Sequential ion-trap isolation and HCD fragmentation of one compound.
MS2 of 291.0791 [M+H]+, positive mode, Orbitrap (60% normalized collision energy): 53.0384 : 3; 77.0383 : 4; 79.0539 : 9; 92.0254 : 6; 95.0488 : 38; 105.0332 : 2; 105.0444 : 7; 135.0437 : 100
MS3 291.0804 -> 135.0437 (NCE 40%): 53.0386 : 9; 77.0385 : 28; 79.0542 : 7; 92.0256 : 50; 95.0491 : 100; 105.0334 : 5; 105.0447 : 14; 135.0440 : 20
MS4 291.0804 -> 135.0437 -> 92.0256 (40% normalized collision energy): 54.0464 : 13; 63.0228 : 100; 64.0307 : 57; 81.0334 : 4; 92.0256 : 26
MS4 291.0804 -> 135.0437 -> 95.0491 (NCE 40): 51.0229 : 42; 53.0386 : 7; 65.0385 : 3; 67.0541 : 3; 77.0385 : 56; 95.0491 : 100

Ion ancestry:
C14H15N2O3S+ -(C6H8N2OS)-> C8H7O2+ -(C2H3O)-> C6H4O+
C14H15N2O3S+ -(C6H8N2OS)-> C8H7O2+ -(C2O)-> C6H7O+
Deduce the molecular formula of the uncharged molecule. C14H14N2O3S. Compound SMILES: c1(OC)ccccc1C(=O)Nc1nc2c(s1)COCC2.
